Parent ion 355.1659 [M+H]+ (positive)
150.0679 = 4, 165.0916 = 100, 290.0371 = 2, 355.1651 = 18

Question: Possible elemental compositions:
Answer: C20H22N2O4 (+1.9 ppm), C18H24F2N2OS (+2.5 ppm), C10H20F6N6O (-4.7 ppm), C16H18N8O2 (+9.5 ppm); 65 CHNOPSFCl formulas within 10 ppm
Question: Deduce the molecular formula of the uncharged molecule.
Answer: C20H22N2O4
Question: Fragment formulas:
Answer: 165.0916 C10H13O2+, 150.0679 C9H10O2+
Question: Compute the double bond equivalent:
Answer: 11
Question: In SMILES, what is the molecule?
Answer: c1cc(OC)c(OC)cc1CCN(C)C(=O)COc1ccc(C#N)cc1
Question: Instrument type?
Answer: Bruker timsTOF Pro 2
Question: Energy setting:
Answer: 20 eV
Question: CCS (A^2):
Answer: 182.1
